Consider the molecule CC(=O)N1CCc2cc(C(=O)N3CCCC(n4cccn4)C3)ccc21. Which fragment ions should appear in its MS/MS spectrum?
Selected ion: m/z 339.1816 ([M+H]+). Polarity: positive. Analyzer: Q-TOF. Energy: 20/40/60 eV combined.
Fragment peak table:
91.055/0.028
117.058/0.038
118.065/0.249
146.061/0.911
188.071/1.000
339.182/0.154
